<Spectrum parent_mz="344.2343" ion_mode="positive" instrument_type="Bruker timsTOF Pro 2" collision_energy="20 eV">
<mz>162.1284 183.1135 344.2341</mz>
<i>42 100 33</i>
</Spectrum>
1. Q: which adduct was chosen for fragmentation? [M+H]+
2. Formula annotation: C20H29N3O2
3. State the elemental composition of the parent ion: C20H30N3O2+
4. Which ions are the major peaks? 183.1135 C9H15N2O2+, 162.1284 C11H16N+
5. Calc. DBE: 8
6. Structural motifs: tertiary amine; urea; benzene ring; morpholine; pyrrolidine
7. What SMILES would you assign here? O=C(NCC1CN2CCCC2CO1)N1CCC(Cc2ccccc2)C1
